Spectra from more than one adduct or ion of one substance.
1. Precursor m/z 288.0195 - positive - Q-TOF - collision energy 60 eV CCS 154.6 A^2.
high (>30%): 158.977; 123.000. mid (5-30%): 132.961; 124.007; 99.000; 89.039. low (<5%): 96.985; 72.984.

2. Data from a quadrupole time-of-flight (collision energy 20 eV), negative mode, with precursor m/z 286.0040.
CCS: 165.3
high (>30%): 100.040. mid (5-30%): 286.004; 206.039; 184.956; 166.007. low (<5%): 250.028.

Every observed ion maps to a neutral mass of 287.0122 from 288.0195 as [M+H]+, 287.0113 from 286.0040 as [M-H]-.
- Which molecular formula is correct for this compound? C12H11Cl2NO3
- Exercise: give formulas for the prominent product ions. from the [M-H]- precursor, 250.028 C12H9ClNO3-, 206.039 C11H9ClNO-, 184.956 C8H3Cl2O-, 166.007 C8H5ClNO-, 100.040 C4H6NO2-
- Molecular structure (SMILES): c1cc(Cl)c(CC(=O)NC2(C(=O)O)CC2)c(Cl)c1
